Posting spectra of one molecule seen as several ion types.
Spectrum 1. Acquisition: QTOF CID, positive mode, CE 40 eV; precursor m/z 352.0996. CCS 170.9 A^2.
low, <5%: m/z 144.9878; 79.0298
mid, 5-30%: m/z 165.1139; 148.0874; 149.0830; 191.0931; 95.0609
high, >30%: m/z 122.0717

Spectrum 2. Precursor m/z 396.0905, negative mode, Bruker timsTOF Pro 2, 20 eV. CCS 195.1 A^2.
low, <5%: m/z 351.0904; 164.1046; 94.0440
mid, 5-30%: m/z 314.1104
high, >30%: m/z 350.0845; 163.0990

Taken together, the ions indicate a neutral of 351.0923 from 352.0996 as [M+H]+; 351.0923 from 396.0905 as [M+HCOO]-.
FORMULA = C15H18ClN5OS
FRAGMENTS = from the [M+H]+ precursor, 191.0931 C9H11N4O+, 165.1139 C8H13N4+, 149.0830 C7H9N4+, 148.0874 C8H10N3+, 122.0717 C6H8N3+
SMILES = O=C(NCCc1ccc(Cl)s1)N1CCN(c2cnccn2)CC1
